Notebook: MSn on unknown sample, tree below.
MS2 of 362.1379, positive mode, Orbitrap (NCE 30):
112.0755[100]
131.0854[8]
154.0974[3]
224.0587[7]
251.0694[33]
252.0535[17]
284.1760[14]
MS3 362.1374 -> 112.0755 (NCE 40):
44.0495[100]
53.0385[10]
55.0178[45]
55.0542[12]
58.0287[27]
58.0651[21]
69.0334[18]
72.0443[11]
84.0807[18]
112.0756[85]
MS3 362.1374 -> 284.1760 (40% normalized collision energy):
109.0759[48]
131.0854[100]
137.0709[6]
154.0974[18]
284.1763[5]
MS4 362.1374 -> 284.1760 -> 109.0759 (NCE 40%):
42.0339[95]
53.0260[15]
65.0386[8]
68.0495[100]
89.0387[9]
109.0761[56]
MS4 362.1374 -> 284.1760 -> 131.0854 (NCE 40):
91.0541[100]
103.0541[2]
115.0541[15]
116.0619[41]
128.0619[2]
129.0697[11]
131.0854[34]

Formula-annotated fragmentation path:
C17H21ClN5O2+ -(C11H11ClN4O)-> C6H10NO+
Q: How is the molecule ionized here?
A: [M+H]+
Q: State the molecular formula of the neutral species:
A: C17H20ClN5O2
Q: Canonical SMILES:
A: Cc1cc(C)n(-c2ccc(Cl)c(C(=O)NC3CCN(C)C(=O)C3)n2)n1
